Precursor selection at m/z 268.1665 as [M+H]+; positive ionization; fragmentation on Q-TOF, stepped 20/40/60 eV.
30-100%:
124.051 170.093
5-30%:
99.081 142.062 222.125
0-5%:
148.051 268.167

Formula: C13H21N3O3
Smiles: CCOC(=O)c1cn(C)nc1NC(=O)CC(C)(C)C
